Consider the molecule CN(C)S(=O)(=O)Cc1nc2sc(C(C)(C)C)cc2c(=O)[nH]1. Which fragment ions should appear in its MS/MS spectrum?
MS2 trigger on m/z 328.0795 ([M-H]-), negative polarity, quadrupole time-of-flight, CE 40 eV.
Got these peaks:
328.0811/6[C13H18N3O3S2-] 235.0551/100 221.0736/10[C11H13N2OS-] 220.0635/65 207.0596/3[C10H11N2OS-] 205.0443/12[C10H9N2OS-]
180.0490/44 165.0255/4 164.0175/3
